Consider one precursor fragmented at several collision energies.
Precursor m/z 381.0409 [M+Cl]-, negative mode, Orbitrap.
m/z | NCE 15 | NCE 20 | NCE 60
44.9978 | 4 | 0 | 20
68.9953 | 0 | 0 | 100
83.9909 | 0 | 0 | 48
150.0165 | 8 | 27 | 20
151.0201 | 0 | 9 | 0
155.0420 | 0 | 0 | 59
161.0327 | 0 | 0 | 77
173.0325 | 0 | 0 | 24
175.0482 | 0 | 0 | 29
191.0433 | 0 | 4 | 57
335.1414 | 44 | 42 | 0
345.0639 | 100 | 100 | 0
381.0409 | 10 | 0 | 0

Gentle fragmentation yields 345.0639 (C13H12F3N4O2S-) as the main ion, while stronger fragmentation makes 68.9953 (CF3-) the main ion.
Composition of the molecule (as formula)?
C13H13F3N4O2S
Can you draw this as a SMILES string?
O=C(Cn1nc(C(F)(F)F)c2c1CCOC2)NCc1nccs1
